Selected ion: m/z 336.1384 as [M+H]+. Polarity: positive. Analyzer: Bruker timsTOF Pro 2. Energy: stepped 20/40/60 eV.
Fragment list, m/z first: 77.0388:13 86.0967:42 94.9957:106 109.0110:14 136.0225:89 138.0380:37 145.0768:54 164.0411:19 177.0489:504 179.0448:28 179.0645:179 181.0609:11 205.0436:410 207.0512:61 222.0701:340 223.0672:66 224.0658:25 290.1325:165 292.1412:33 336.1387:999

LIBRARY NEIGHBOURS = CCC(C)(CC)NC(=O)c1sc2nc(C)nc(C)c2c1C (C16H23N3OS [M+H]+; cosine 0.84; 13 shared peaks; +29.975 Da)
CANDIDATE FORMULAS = C16H21N3O3S (+2.3 ppm), C21H18FNO2 (-3.1 ppm), C11H21F4N3O2S (+6.2 ppm); 60 CHNOPSFCl formulas within 10 ppm
FORMULA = C16H21N3O3S
SMILES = CCCC(C)(NC(=O)c1sc2nc(C)nc(C)c2c1C)C(=O)O
